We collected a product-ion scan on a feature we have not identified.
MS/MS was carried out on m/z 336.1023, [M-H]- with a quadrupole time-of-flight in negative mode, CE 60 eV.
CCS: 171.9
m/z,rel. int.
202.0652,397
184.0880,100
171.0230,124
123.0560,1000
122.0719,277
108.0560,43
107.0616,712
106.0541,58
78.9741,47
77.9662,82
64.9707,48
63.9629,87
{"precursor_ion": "C15H18N3O4S-", "fragments": "202.0652 C7H12N3O2S-; 171.0230 C6H7N2O2S-; 107.0616 C6H7N2-; 77.9662 NO2S-; 63.9629 O2S-", "formula": "C15H19N3O4S", "rdbe": "8", "smiles": "CC(C)c1nc(S(=O)(=O)NCc2cccc(C(=O)O)c2)cn1C"}
